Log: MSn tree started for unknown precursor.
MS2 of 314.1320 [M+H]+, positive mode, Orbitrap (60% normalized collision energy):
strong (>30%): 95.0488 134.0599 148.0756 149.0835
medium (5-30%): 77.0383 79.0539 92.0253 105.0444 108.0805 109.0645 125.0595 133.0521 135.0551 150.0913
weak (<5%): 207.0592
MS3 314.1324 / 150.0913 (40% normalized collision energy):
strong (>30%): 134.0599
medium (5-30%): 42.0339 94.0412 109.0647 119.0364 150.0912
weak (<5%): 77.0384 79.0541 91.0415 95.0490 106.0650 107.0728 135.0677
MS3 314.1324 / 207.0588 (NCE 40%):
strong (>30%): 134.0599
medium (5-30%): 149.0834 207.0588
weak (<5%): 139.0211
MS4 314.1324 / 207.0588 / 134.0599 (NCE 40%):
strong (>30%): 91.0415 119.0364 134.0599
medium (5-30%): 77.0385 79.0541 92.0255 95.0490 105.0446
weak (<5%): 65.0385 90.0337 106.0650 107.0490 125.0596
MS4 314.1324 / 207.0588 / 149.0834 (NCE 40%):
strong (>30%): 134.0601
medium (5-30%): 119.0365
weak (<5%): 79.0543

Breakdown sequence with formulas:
C17H20N3OS+, minus C8H8N2S gives C9H12NO+
C17H20N3OS+, minus C7H9N gives C10H11N2OS+, minus C2H3NS gives C8H8NO+
C17H20N3OS+, minus C7H9N gives C10H11N2OS+, minus CNS gives C9H11NO+
Q: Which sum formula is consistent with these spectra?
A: C17H19N3OS
Q: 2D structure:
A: COc1ccc(C(C)=NNC(=S)Nc2cccc(C)c2)cc1
